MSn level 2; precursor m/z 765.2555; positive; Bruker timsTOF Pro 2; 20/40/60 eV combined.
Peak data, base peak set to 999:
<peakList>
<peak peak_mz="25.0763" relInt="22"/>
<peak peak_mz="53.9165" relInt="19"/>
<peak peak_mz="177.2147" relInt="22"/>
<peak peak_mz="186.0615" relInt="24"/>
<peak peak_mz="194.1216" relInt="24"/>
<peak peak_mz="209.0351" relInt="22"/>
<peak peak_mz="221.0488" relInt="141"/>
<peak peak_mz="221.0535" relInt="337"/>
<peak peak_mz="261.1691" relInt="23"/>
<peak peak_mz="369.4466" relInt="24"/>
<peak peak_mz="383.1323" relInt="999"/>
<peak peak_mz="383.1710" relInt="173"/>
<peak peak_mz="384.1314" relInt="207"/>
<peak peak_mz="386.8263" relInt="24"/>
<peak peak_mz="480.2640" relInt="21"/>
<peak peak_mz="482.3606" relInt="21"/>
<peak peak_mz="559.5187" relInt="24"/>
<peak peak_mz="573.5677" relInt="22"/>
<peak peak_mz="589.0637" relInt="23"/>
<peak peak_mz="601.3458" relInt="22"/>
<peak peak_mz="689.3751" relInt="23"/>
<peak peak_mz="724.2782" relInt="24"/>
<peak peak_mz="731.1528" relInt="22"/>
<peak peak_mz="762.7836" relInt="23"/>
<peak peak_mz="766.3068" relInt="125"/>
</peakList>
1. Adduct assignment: [2M+H]+
2. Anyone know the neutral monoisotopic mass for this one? 382.1241
3. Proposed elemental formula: C20H16F2N4O2
4. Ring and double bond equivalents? 14
5. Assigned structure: Cc1cn(-c2c(F)cccc2F)nc1C(=O)Nc1ccc2c(c1)CCC(=O)N2
